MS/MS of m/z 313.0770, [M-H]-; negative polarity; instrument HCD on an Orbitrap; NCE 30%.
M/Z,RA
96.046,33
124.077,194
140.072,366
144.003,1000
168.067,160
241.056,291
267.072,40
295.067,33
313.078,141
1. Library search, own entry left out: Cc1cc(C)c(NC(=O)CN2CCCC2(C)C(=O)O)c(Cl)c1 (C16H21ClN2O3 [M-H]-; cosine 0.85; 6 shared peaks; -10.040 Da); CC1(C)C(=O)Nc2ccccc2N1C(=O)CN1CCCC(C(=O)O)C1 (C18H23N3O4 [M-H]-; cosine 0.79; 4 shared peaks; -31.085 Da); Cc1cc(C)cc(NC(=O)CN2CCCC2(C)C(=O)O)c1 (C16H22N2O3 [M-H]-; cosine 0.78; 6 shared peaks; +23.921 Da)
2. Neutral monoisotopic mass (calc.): 314.0833
3. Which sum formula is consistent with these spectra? C14H16ClFN2O3
4. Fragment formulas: 295.067 C14H13ClFN2O2-, 267.072 C13H13ClFN2O-, 241.056 C11H11ClFN2O-, 168.067 C8H10NO3-, 144.003 C6H4ClFN-, 140.072 C7H10NO2-, 124.077 C7H10NO-, 96.046 C5H6NO-
5. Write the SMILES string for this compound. CC1(C(=O)O)CCCN1CC(=O)Nc1ccc(F)cc1Cl
